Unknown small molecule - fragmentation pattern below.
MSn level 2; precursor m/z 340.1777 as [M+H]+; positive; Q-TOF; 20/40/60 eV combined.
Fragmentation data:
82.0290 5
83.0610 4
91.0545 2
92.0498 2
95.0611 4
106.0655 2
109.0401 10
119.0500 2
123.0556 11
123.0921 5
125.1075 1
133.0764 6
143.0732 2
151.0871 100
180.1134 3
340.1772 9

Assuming [M+H]+, subtracting the adduct gives 340.1777 - 1.0073 = 339.1704 Da for the neutral.
Taking C18H21N5O2 from the 33 candidates at 10 ppm (+2.6 ppm error, RDBE 11).
Fragment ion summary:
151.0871 C8H11N2O+, loss of C10H11N3O
133.0764 C8H9N2+, loss of C10H13N3O2
123.0921 C7H11N2+, loss of C11H11N3O2
123.0556 C6H7N2O+, loss of C12H15N3O
109.0401 C5H5N2O+, loss of C13H17N3O
83.0610 C4H7N2+, loss of C14H15N3O2
Answer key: 1-methyl-N-{[5-(2-methylphenyl)-1,2,4-oxadiazol-3-yl]methyl}-3-(propan-2-yl)-1H-pyrazole-4-carboxamide (C18H21N5O2); SMILES Cc1ccccc1-c1nc(CNC(=O)c2cn(C)nc2C(C)C)no1
